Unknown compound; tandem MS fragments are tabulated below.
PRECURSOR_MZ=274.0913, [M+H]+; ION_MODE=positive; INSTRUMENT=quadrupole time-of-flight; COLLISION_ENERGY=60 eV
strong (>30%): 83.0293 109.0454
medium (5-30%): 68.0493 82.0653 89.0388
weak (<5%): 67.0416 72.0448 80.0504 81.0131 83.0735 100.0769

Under [M+H]+, neutral M equals 274.0913 - 1.0073 = 273.0840 Da.
formula_candidates=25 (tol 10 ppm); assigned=C12H16FNO3S; error=+1.9 ppm; rdbe=5
Formulas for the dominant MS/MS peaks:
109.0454 C7H6F+, loss of C5H11NO3S; fluorobenzyl
100.0769 C5H10NO+, loss of C7H7FO2S
89.0388 C7H5+, loss of C5H12FNO3S
82.0653 C5H8N+, loss of C7H9FO3S
72.0448 C3H6NO+, loss of C9H11FO2S
68.0493 C4H6N+, loss of C8H11FO3S
Substructure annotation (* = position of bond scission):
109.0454 *c1ccc(F)cc1C
100.0769 *N1CCC(O)CC1
89.0388 *c1ccc(*)c(C)c1
82.0653 *C1CCN(*)CC1
What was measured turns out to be Cc1cc(F)ccc1S(=O)(=O)N1CCC(O)CC1, i.e. C12H16FNO3S.
